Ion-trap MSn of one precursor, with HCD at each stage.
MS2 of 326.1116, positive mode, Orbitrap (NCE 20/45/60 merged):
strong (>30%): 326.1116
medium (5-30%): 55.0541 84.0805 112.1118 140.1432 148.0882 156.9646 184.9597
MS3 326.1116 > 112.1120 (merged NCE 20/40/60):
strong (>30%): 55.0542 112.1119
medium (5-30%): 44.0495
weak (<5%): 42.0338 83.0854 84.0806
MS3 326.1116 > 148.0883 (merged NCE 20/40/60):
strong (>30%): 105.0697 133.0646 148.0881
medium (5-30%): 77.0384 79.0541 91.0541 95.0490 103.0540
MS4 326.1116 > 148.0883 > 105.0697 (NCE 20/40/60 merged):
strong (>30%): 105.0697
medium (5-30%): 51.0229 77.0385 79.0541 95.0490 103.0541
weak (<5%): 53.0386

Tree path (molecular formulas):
C16H25BrNO+ -(C9H11BrO)-> C7H14N+
C16H25BrNO+ -(C6H13BrN)-> C10H12O+ -(C2H3O)-> C8H9+
{"adduct": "[M+H]+", "formula": "C16H24BrNO", "smiles": "CC1CCCCN1CCCCOc1ccccc1Br"}
